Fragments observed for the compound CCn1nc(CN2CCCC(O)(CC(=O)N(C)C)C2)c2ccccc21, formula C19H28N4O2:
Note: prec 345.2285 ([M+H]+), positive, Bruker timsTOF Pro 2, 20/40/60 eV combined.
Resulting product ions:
Abundant [over 30%]: m/z 159.093,131.061,345.229
Less abundant [5 to 30%]: m/z 104.050,327.218
Low abundance [up to 5%]: m/z 77.039
CCS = 185.3
